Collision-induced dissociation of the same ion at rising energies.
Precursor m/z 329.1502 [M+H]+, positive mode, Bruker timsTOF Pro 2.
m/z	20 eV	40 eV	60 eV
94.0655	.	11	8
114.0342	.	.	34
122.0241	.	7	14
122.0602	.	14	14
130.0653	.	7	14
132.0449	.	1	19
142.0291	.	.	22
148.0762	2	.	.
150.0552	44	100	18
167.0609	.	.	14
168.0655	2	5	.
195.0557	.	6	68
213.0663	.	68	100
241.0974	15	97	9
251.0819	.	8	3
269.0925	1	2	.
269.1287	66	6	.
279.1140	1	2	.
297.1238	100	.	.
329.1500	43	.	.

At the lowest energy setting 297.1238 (C17H17N2O3+) is the base peak; at the highest, 213.0663 (C12H9N2O2+) is.
Fragment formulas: 297.1238 C17H17N2O3+; 269.1287 C16H17N2O2+; 241.0974 C14H13N2O2+; 213.0663 C12H9N2O2+; 195.0557 C12H7N2O+; 167.0609 C11H7N2+; 150.0552 C8H8NO2+; 142.0291 C9H4NO+
Formula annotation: C18H20N2O4
SMILES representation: CCN(C(=O)c1coc(C2CCC2)n1)c1ccccc1C(=O)OC
Annotated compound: methyl 2-(N-ethyl-2-cyclobutyl-1,3-oxazole-4-amido)benzoate
